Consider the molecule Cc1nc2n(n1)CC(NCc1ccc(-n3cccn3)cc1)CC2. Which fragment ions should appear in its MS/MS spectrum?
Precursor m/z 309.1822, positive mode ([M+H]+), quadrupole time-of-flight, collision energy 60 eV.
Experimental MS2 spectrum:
77.038; I=205 <C6H5+>
89.038; I=95 <C7H5+>
90.046; I=250 <C7H6+>
103.054; I=546 <C8H7+>
106.065; I=50 <C7H8N+>
117.057; I=69 <C8H7N+>
127.054; I=312 <C10H7+>
128.062; I=675 <C10H8+>
130.065; I=907 <C9H8N+>
142.053; I=72 <C9H6N2+>
156.068; I=72 <C10H8N2+>
157.076; I=1000 <C10H9N2+>
CCS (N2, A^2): 164.7
